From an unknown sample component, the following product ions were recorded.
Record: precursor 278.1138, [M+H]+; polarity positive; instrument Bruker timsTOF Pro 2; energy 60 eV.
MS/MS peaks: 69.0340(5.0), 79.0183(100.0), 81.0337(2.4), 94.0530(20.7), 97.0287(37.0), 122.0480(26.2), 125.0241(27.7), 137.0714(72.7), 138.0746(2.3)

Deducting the [M+H]+ adduct from the precursor gives 278.1138 - 1.0073 = 277.1065 Da.
For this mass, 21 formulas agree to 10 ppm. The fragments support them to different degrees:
C13H15N3O4 +1.0 ppm, 100%
C11H17F2N3OS +1.7 ppm, 100%
C10H16FN3O5 -3.2 ppm, 100%
C8H16ClN7O2 +4.1 ppm, 100%
C11H20NO5P -5.0 ppm, 100%
Tied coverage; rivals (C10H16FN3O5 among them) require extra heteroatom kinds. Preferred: C13H15N3O4, +1.0 ppm, RDBE 8.
Given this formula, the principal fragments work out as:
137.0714 C7H9N2O+, loss of C6H7NO3
125.0241 C6H5O3+, loss of C7H11N3O
122.0480 C6H6N2O+, loss of C7H10NO3
97.0287 C5H5O2+, loss of C8H11N3O2
94.0530 C5H6N2+, loss of C8H10NO4
79.0183 C5H3O+, loss of C8H13N3O3
69.0340 C4H5O+, loss of C9H11N3O3
Fragment-to-structure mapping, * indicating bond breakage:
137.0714 *C(=O)c1cc(C(C)C)[nH]n1
125.0241 *Cc1ccc(C(=O)O)o1
97.0287 *C(=O)c1ccc(*)o1
79.0183 *Cc1ccc(*)o1
Pretty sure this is CC(C)c1cc(C(=O)NCc2ccc(C(=O)O)o2)n[nH]1 - formula checks out as C13H15N3O4.
